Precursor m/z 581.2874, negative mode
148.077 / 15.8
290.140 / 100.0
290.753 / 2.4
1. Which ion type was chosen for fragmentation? [2M-H]-
2. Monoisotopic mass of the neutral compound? 291.1471
3. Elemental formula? C16H21NO4
4. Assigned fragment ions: 290.140 C16H20NO4-; 148.077 C9H10NO-
5. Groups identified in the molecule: carboxylic acid; amide; benzene ring
6. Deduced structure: O=C(O)C1(CNC(=O)c2ccccc2CC)CCOCC1
7. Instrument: Bruker timsTOF Pro 2
8. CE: stepped 20/40/60 eV
9. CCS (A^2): 232.4
